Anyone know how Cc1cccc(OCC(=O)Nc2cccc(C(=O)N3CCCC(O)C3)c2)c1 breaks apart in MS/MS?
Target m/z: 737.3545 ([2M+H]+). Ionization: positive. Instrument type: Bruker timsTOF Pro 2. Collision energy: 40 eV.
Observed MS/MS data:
84.082=2.1; 268.098=29.8; 351.171=12.4; 369.182=100.0.
CCS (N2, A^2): 263.7
